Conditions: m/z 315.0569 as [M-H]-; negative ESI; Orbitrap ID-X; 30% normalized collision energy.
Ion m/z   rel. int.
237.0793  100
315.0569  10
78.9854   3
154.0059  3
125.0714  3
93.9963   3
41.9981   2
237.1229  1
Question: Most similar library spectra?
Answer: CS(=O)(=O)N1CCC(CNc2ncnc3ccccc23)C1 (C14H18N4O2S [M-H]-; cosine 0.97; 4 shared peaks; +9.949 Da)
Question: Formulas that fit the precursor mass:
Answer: C13H17ClN2O3S (-2.1 ppm), C10H20O7S2 (-2.7 ppm), C14H12F4N2S (-4.9 ppm); 39 CHNOPSFCl formulas within 5 ppm
Question: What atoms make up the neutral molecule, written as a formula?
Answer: C13H17ClN2O3S
Question: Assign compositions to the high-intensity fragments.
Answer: 237.0793 C12H14ClN2O-, 78.9854 CH3O2S-
Question: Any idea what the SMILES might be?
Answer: CS(=O)(=O)N1CCCC(NC(=O)c2cccc(Cl)c2)C1
